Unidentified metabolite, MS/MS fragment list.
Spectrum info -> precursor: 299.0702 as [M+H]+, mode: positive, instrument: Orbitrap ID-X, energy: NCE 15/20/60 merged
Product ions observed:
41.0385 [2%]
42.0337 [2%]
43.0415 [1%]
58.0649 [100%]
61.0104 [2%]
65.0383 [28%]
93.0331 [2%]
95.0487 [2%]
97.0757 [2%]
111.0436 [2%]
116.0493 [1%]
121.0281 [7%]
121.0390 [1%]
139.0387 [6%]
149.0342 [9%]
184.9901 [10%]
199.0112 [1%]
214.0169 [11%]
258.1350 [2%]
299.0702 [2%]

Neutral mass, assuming [M+H]+: 299.0702 - 1.0073 = 298.0629 Da.
The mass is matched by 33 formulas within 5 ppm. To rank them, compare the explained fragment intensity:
C12H14N2O5S +1.9 ppm, 98%
C11H12FN4O3P -0.6 ppm, 97%
C14H11N4O2P +3.2 ppm, 94%
Final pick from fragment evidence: C12H14N2O5S, at +1.9 ppm, RDBE 7.
The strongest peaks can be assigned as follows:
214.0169 C8H8NO4S+, loss of C4H7NO
184.9901 C7H5O4S+, loss of C5H10N2O
121.0281 C7H5O2+, loss of C5H10N2O3S
58.0649 C3H8N+, loss of C9H7NO5S
Best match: c1cc(S(=O)(=O)NCC(=O)NC2CC2)ccc1C(=O)O [C12H14N2O5S]
